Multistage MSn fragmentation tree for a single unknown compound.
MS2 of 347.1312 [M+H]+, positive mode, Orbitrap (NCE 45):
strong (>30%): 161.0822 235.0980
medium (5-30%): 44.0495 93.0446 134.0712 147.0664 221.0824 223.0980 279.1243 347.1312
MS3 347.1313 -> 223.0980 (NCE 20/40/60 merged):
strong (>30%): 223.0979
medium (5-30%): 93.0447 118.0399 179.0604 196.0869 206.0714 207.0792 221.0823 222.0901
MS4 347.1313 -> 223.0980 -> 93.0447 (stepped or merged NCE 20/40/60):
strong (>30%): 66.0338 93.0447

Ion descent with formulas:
C17H17F2N4O2+ -(C4H6F2O2)-> C13H11N4+
- Formula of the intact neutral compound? C17H16F2N4O2
- Suggested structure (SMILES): FC(F)Oc1cccc(C2CN(c3ncnc4[nH]ccc34)CCO2)c1
